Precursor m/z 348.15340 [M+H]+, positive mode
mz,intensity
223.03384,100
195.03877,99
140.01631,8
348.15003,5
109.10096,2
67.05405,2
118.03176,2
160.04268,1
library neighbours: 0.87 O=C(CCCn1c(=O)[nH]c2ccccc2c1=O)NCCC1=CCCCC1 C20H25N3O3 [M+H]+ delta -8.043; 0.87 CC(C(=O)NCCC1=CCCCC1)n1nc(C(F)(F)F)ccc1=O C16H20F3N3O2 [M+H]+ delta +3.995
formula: C18H22FN3OS
groups: amide, benzene ring, thiazole, aryl fluoride
smiles: CN(CC(=O)NCCC1=CCCCC1)c1nc2c(F)cccc2s1
instrument: Orbitrap ID-X
collision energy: 30% (normalized)
